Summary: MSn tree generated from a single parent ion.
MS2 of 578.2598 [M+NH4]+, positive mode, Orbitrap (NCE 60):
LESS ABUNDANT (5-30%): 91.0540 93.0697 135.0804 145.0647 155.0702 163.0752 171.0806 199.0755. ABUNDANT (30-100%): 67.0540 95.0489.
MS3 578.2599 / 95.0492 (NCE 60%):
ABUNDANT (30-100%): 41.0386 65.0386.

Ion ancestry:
C29H40NO11+, minus C23H33NO10 gives C6H7O+
Q: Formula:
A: C29H36O11
Q: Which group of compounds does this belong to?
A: Triterpenoids
Q: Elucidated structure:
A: COC(=O)C(O)C1C(C)(C)C(OC(C)=O)C2(O)C(=O)C1(C)C1CCC3(C)C(c4ccoc4)OC(=O)CC3C13OC23
